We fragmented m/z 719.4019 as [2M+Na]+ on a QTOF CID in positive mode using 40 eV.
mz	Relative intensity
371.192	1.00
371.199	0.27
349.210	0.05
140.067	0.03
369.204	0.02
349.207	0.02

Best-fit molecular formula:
C19H28N2O4
Hydrogen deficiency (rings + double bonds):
7
